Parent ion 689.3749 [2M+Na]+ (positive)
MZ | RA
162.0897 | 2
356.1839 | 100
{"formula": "C19H27NO4", "fragments": "356.1839 C19H27NNaO4+", "smiles": "c1cccc(C(C)CC(=O)N2CCCCC2CCC(=O)O)c1OC", "instrument": "Bruker timsTOF Pro 2", "collision_energy": "stepped 20/40/60 eV", "ccs": "251.4"}
